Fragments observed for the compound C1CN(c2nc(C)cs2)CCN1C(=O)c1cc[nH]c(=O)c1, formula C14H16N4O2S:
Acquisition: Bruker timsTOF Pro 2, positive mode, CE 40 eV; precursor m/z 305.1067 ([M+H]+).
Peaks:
	66.034: 12
	94.029: 69
	114.025: 7
	115.033: 16
	122.024: 100
	141.049: 22
	147.055: 6
	165.066: 15
	173.071: 15
	184.091: 7
	191.082: 14
	305.107: 6
Ion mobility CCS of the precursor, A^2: 171.4
